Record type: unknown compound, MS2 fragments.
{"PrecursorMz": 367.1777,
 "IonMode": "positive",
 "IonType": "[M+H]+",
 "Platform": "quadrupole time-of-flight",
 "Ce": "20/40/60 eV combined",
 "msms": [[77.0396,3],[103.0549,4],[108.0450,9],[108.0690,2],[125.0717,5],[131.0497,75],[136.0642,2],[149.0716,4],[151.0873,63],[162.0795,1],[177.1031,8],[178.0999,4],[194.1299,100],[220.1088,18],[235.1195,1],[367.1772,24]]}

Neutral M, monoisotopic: 366.1692. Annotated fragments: 220.1088 C11H14N3O2+; 194.1299 C10H16N3O+; 151.0873 C8H11N2O+; 131.0497 C9H7O+; 108.0450 C6H6NO+. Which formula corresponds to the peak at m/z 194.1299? C10H16N3O+. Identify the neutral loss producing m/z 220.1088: C9H9NO. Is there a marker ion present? 77.0396 = phenyl. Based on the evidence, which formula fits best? C20H22N4O3. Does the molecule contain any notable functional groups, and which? methoxy; aniline nitrogen; urea; benzene ring; pyridine; piperazine; furan. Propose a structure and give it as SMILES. COc1ccnc(N2CCN(C(=O)NCc3cc4ccccc4o3)CC2)c1.
